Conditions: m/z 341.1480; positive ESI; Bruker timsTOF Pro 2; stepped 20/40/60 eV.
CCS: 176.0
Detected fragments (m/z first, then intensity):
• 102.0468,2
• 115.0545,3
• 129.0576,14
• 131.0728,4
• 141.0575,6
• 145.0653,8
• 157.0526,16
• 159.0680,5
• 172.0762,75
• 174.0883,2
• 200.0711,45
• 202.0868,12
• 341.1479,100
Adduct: [M+H]+
Neutral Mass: 340.1399
Precursor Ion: C17H20F3N2O2+
Fragments: 202.0868 C12H12NO2+, 200.0711 C12H10NO2+, 172.0762 C11H10NO+, 157.0526 C10H7NO+, 129.0576 C9H7N+
Formula: C17H19F3N2O2
Rdbe: 8
Groups: amide; methoxy; benzene ring; pyridine; trifluoromethyl
Name: N-ethyl-7-methoxy-2-methyl-N-(3,3,3-trifluoropropyl)quinoline-3-carboxamide
Smiles: FC(F)(F)CCN(CC)C(=O)c1cc2ccc(OC)cc2nc1C
